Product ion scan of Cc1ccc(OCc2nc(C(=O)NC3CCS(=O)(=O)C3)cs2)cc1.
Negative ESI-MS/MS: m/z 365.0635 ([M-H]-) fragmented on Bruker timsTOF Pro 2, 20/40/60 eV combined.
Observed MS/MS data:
big peaks, 30-100% at m/z 365.064 [C16H17N2O4S2-],247.055 [C12H11N2O2S-],107.051 [C7H7O-].
mid-size peaks, 5-30% at m/z 258.014 [C9H10N2O3S2-],204.049 [C11H10NOS-],140.005 [C5H4N2OS-],96.045 [C5H6NO-],78.986 [CH3O2S-],63.963 [O2S-].
small peaks, 0-5% at m/z 289.064,273.071 [C14H13N2O2S-].
Ion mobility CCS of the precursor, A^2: 194.2
